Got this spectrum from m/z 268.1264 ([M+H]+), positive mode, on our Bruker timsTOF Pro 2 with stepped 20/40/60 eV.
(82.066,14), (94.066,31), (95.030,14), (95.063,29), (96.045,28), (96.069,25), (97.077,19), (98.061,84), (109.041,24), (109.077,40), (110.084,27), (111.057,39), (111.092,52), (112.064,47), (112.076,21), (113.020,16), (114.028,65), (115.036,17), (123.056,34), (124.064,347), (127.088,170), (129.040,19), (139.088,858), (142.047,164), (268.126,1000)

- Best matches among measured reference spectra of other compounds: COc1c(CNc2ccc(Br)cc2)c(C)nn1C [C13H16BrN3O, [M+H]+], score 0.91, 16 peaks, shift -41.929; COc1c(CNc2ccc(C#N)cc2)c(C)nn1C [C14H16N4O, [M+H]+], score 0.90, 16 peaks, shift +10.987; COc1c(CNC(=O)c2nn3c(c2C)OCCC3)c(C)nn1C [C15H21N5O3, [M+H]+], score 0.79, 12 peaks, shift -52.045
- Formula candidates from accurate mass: C15H19ClFN (+0.4 ppm), C8H21N5OS2 (+1.4 ppm), C13H15F2N3O (+3.0 ppm), C7H18ClN7O2 (-7.2 ppm), C8H18FN5O2S (+9.7 ppm); 15 CHNOPSFCl formulas within 10 ppm
- Anyone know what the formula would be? C13H15F2N3O
- In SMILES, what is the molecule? COc1c(CNc2ccc(F)c(F)c2)c(C)nn1C
